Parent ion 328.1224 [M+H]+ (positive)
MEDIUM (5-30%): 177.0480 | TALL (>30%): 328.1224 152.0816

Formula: C16H17N5OS
Can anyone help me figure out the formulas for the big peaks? 177.0480 C9H9N2S+, 152.0816 C7H10N3O+
Number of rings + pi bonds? 11
Output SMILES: COc1nccnc1N1CCN(c2nsc3ccccc23)CC1
Instrument: Orbitrap ID-X
Collision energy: NCE 20%
